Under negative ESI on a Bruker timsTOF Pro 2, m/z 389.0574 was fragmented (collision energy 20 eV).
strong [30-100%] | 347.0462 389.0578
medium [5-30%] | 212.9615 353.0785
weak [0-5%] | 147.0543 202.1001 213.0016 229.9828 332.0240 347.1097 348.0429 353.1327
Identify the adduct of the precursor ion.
[M-H]-
What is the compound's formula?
C18H16Cl2N4O2
SMILES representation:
c1(Cl)cc(Cl)ccc1-c1nnc(CNc2ccccc2N(C)C(C)=O)o1
